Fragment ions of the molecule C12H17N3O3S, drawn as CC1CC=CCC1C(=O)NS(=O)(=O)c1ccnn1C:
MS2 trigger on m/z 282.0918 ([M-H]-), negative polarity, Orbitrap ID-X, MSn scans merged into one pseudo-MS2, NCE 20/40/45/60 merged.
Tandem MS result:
ions = [(41.9981, 12, "CNO-"), (77.9654, 11, "NO2S-"), (81.0456, 19, "C4H5N2-"), (145.0074, 12, "C4H5N2O2S-"), (160.0185, 16, "C4H6N3O2S-"), (214.0290, 11, "C7H8N3O3S-"), (228.0445, 30, "C8H10N3O3S-"), (282.0915, 100, "C12H16N3O3S-")]
